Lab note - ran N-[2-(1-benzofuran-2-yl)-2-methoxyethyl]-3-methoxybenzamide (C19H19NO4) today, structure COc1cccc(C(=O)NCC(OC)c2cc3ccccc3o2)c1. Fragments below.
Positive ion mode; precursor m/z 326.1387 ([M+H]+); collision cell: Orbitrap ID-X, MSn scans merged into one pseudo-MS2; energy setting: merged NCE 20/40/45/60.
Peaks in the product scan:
mass = 51.023; 63.023; 64.031; 65.039; 77.038; 92.026; 95.049; 107.049; 125.059; 135.044; 294.113
Height = 221; 178; 286; 67; 557; 640; 384; 199; 545; 1000; 263
assignment = -; C5H3+; C5H4+; C5H5+; C6H5+; C6H4O+; C6H7O+; C7H7O+; -; C8H7O2+; C18H16NO3+
